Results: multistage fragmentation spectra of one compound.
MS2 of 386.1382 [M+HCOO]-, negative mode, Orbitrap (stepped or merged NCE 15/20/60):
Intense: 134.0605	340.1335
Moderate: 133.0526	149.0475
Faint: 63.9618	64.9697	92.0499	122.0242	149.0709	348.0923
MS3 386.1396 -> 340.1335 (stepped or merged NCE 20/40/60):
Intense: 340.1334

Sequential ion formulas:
C16H24N3O6S- -(CH2O2)-> C15H22N3O4S-
1. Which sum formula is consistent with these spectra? C15H23N3O4S
2. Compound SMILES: CC(=O)Nc1ccc(S(=O)(=O)NCCCN2CCOCC2)cc1
